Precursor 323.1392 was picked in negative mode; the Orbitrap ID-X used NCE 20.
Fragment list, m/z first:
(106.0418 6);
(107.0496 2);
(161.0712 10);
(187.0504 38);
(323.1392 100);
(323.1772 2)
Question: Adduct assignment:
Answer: [M-H]-
Question: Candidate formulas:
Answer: C17H22F2N2S (-2.2 ppm), C11H21F5N2O3 (-2.3 ppm), C19H20N2O3 (-2.8 ppm); 22 CHNOPSFCl formulas within 5 ppm
Question: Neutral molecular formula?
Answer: C19H20N2O3
Question: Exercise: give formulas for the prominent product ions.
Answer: 187.0504 C10H7N2O2-, 161.0712 C9H9N2O-, 106.0418 C7H6O-
Question: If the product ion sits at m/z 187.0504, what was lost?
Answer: C9H12O
Question: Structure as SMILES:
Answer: c1cc2c(cc1NC(=O)Cc1ccc(OCC)cc1)CC(=O)N2C
